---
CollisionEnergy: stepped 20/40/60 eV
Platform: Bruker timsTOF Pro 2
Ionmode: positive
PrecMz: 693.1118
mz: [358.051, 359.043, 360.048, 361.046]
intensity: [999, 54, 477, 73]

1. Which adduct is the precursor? [2M+Na]+
2. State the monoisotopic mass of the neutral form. 335.0608
3. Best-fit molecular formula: C14H14ClN5OS
